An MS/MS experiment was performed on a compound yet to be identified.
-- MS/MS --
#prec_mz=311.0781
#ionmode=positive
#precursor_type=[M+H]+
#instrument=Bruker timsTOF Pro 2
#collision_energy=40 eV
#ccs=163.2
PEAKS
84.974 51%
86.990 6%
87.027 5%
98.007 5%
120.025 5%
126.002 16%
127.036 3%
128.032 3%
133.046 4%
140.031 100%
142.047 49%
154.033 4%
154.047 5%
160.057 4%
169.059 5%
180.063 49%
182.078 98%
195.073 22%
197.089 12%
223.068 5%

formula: C13H12F2N4OS
smiles: O=C(NC1CCN(c2c(F)cccc2F)C1)c1csnn1
name: N-[1-(2,6-difluorophenyl)pyrrolidin-3-yl]-1,2,3-thiadiazole-4-carboxamide
